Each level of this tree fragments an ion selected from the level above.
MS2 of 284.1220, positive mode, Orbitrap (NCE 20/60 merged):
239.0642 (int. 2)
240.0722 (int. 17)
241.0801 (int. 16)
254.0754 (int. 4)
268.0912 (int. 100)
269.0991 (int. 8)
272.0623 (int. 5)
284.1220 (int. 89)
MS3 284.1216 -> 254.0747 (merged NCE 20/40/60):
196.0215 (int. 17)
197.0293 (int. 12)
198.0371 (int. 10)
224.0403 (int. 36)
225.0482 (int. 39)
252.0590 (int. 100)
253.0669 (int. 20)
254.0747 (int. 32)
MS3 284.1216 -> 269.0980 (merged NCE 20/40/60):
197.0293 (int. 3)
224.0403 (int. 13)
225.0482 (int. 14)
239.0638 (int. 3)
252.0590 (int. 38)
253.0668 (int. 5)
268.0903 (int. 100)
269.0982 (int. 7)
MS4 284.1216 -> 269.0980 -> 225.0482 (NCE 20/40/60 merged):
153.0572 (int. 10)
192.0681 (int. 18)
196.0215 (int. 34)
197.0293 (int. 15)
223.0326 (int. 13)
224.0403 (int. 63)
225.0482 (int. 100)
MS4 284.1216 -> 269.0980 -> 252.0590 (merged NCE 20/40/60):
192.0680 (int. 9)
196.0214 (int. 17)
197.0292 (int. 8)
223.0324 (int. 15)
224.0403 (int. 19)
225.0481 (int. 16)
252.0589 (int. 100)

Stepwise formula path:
C16H18N3S+ -(C2H6)-> C14H12N3S+
C16H18N3S+ -(CH3)-> C15H15N3S+ -(C2H6N)-> C13H9N2S+
C16H18N3S+ -(CH3)-> C15H15N3S+ -(CH5)-> C14H10N3S+
ADDUCT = [M]+
FORMULA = C16H18N3S+
SMILES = CN(C)c1ccc2nc3ccc(=[N+](C)C)cc-3sc2c1
NAME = 3-N,3-N,7-N,7-N-tetramethylphenothiazin-5-ium-3,7-diamine
